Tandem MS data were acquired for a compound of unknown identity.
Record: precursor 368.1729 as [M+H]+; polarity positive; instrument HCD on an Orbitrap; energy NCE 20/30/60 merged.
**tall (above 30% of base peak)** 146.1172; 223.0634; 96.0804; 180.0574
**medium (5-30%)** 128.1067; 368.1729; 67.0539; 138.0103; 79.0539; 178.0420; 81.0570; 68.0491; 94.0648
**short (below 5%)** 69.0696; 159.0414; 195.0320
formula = C18H26ClN3O3
smiles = COCC1(O)CCN(C(=O)NC2CCN(c3cccc(Cl)c3)C2)CC1
